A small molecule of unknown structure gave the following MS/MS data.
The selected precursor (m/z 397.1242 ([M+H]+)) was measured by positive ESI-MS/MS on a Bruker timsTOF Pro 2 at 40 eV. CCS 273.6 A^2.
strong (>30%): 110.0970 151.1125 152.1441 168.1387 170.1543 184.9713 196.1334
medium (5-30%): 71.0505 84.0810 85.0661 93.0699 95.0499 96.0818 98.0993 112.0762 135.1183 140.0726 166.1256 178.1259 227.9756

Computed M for [M+H]+: 397.1242 - 1.0073 = 396.1169
Allowing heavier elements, C17H25BrN4O2 fits at +2.1 ppm (RDBE 7).
Here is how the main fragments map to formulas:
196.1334 C11H18NO2+, loss of C6H8BrN3
184.9713 C6H6BrN2+, loss of C11H20N2O2
170.1543 C10H20NO+, loss of C7H6BrN3O
168.1387 C10H18NO+, loss of C7H8BrN3O
152.1441 C10H18N+, loss of C7H8BrN3O2
151.1125 C10H15O+, loss of C7H11BrN4O
110.0970 C7H12N+, loss of C10H14BrN3O2
Annotation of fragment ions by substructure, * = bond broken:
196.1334 *C(=O)N1CCCC(C2CCCCO2)C1
184.9713 *C(C)c1ncc(Br)cn1
170.1543 *N1CCCC(C2CCCCO2)C1
168.1387 *N1CCCC(C2CCCCO2)C1
These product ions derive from CC(NC(=O)N1CCCC(C2CCCCO2)C1)c1ncc(Br)cn1, molecular formula C17H25BrN4O2.
